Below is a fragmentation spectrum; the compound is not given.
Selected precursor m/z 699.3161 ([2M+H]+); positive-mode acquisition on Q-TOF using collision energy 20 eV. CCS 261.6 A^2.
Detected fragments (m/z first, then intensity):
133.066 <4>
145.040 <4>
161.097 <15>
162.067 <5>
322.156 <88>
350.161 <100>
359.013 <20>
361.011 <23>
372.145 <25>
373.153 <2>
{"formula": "C19H19N5O2", "smiles": "CCOc1ccc2c(c1)CN(C(=O)c1ccccc1-n1cnnn1)CC2"}
